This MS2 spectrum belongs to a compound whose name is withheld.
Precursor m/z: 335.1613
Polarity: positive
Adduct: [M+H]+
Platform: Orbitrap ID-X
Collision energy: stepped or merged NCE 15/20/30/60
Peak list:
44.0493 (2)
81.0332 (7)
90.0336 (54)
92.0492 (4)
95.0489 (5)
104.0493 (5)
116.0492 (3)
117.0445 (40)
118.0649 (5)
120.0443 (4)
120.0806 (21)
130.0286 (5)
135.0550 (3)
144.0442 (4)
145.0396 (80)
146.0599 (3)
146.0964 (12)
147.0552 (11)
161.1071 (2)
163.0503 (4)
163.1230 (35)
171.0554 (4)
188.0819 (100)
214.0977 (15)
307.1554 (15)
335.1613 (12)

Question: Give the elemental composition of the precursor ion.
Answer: C18H19N6O+
Question: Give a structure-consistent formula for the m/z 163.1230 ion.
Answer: C10H15N2+
Question: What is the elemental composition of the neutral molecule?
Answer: C18H18N6O
Question: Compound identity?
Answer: (4-phenylpiperazin-1-yl)-[2-(tetrazol-1-yl)phenyl]methanone
Question: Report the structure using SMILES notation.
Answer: O=C(c1ccccc1-n1cnnn1)N1CCN(c2ccccc2)CC1
